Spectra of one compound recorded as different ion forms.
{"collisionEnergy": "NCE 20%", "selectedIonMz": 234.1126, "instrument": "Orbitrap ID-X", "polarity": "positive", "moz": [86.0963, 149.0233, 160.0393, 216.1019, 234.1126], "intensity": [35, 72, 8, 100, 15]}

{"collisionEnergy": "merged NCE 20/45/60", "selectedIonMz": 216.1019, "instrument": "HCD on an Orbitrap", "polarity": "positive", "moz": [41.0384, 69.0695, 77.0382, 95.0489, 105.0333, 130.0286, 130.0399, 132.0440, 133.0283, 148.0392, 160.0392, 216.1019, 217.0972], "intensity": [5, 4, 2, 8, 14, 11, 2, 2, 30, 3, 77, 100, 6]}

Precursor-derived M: 233.1053 from 234.1126 as [M+H]+, 233.1052 from 216.1019 as [M+H-H2O]+.
Formula: C13H15NO3
Fragments: from the [M+H-H2O]+ precursor, 160.0392 C9H6NO2+, 133.0283 C8H5O2+, 130.0286 C8H4NO+, 105.0333 C7H5O+, 95.0489 C6H7O+
Smiles: O=C(O)c1ccccc1C(=O)N1CCCCC1
